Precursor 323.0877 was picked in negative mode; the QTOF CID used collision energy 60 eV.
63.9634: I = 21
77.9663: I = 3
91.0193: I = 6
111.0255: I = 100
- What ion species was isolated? [M-H]-
- Formula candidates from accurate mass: C15H17FN2O3S (+1.8 ppm), C10H18ClFN6OS (+4.4 ppm), C14H20Cl2F2N2 (-6.7 ppm), C10H20N4O4S2 (+7.3 ppm); 73 CHNOPSFCl formulas within 10 ppm
- Anyone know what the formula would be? C15H17FN2O3S
- What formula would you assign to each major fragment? 111.0255 C6H4FO-; 91.0193 C6H3O-; 63.9634 O2S-
- Identify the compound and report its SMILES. CCCS(=O)(=O)NCc1ccc(Oc2cccc(F)c2)nc1
